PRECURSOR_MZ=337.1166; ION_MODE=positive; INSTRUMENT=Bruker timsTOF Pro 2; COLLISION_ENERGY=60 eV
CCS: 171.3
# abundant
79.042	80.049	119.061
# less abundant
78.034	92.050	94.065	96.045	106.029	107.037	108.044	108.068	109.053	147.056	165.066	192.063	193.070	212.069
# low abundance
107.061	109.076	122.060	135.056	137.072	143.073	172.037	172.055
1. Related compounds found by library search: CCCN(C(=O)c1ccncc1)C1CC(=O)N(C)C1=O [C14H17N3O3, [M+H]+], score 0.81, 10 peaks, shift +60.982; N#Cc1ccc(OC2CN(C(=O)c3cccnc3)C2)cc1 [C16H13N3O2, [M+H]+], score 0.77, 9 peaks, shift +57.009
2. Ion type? [M+H]+
3. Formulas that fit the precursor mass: C9H17ClF4N6O (+1.4 ppm), C17H15F3N2O2 (+2.3 ppm), C10H23F2N2O4PS (+2.7 ppm); 82 CHNOPSFCl formulas within 10 ppm
4. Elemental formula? C17H15F3N2O2
5. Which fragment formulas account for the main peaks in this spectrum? 80.049 C5H6N+; 79.042 C5H5N+; 78.034 C5H4N+
6. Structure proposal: O=C(c1ccncc1)N1CC(O)CC1c1cccc(C(F)(F)F)c1
7. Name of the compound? 1-(pyridine-4-carbonyl)-5-[3-(trifluoromethyl)phenyl]pyrrolidin-3-ol
